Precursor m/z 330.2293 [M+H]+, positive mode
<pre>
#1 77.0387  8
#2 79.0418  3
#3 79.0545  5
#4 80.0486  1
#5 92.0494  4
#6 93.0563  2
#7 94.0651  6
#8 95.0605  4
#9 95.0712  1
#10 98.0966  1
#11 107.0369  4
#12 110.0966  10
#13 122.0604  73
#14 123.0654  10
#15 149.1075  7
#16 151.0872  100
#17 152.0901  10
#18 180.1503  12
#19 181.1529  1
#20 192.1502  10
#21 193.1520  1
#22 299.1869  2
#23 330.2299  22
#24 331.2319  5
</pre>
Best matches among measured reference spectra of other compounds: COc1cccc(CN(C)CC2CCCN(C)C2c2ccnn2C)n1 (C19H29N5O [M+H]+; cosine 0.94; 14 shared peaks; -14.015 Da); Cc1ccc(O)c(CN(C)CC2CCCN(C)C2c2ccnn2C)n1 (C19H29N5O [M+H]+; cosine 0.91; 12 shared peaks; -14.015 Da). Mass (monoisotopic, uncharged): 329.2216. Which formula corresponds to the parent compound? C18H27N5O. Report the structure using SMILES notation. n1c(CNCC2CCCN(C)C2c2ccnn2C)cccc1OC. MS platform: Bruker timsTOF Pro 2. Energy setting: stepped 20/40/60 eV. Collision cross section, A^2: 174.8.
